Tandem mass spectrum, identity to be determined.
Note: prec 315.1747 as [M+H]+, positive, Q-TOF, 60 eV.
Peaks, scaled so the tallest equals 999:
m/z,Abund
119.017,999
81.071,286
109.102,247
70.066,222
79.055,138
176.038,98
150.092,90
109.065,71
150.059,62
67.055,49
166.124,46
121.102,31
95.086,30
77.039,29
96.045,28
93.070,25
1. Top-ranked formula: C15H26N2O3S
2. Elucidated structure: CN(C(=O)NCC(C)(C)C1=CCCC1)C1CCS(=O)(=O)C1
3. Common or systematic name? 1-[2-(cyclopent-1-en-1-yl)-2-methylpropyl]-3-(1,1-dioxo-1lambda6-thiolan-3-yl)-3-methylurea
